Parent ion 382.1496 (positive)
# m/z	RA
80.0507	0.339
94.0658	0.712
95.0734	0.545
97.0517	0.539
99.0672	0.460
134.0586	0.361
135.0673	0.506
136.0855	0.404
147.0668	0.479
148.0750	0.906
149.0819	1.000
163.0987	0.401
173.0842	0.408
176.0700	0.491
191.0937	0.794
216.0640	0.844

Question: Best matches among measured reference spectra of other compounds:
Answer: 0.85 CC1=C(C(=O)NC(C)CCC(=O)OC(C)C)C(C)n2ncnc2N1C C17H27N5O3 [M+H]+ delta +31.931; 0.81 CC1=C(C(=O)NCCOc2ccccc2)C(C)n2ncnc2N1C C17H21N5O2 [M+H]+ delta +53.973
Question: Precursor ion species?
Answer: [M+H]+
Question: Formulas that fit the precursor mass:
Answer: C19H22ClF2N3O (+1.0 ppm), C17H18F3N5O2 (+2.8 ppm), C13H25FN5O3PS (+6.2 ppm); 100 CHNOPSFCl formulas within 10 ppm
Question: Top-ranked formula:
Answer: C17H18F3N5O2
Question: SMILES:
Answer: CC1=C(C(=O)Nc2ccc(OCC(F)(F)F)cc2)C(C)n2ncnc2N1C
Question: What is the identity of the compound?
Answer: 4,5,7-trimethyl-N-[4-(2,2,2-trifluoroethoxy)phenyl]-4H,7H-[1,2,4]triazolo[1,5-a]pyrimidine-6-carboxamide
Question: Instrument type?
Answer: Bruker timsTOF Pro 2
Question: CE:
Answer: 60 eV
Question: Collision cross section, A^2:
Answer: 192.6
